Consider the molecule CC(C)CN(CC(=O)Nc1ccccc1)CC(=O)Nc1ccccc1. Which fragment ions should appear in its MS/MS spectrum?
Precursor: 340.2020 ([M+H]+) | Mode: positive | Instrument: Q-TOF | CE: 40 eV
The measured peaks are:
{86.0966, 30%} C5H12N+
{106.0654, 100%} C7H8N+
{163.0873, 7%} C9H11N2O+
{219.1495, 10%} C13H19N2O+
Collision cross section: 189.7
